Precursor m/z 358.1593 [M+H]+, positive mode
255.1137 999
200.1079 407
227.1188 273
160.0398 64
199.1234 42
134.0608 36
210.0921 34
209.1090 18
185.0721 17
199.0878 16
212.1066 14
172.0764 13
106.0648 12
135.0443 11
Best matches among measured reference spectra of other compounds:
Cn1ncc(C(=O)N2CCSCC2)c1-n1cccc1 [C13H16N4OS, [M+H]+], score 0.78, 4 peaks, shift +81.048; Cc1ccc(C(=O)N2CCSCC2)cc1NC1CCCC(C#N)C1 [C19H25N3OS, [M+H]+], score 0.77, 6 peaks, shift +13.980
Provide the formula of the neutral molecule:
C19H23N3O2S
Degree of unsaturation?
10
What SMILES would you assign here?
Cc1c(NC(=O)C2(C#N)CCCC2)cccc1C(=O)N1CCSCC1
Identified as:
1-cyano-N-[2-methyl-3-(thiomorpholine-4-carbonyl)phenyl]cyclopentane-1-carboxamide
Instrument:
Bruker timsTOF Pro 2
Energy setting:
40 eV
Collision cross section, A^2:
184.8
